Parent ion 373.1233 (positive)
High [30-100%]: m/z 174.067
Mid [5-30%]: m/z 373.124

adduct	[M+H]+
formula	C19H18ClFN4O
groups	amide, benzene ring, pyrazole, pyrimidine, aryl fluoride, aryl chloride
smiles	Cc1cc(C)n2ncc(C(=O)N(Cc3c(F)cccc3Cl)C3CC3)c2n1
instrument	Bruker timsTOF Pro 2
collision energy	20 eV
ccs	180.7
